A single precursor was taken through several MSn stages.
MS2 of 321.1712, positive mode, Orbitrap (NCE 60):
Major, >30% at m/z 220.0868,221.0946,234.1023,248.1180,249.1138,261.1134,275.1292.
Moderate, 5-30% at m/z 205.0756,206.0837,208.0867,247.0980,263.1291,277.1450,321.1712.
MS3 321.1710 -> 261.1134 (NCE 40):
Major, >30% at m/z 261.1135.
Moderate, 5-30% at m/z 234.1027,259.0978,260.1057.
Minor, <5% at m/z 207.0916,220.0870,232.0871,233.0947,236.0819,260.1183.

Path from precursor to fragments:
C19H21N4O+ -(C3H8O)-> C16H13N4+
Which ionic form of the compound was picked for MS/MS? [M+H]+. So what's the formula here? C19H20N4O. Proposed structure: CNc1ccc(-c2nc(N3CCOCC3)cc3ccccc23)cn1.
